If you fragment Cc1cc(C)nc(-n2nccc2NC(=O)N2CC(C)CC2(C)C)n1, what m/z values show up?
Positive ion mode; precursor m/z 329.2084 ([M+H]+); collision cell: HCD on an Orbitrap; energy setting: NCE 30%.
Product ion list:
55.0541  10% "C4H7+"
69.0697  4% "C5H9+"
83.0489  5% "C5H7O+"
97.1010  41% "C7H13+"
98.0599  4% "C5H8NO+"
98.0962  31% "C6H12N+"
114.1276  23% "C7H16N+"
140.1069  82% "C8H14NO+"
173.0707  3%
190.1087  52% "C9H12N5+"
205.1451  3% "C11H17N4+"
216.0882  100% "C10H10N5O+"
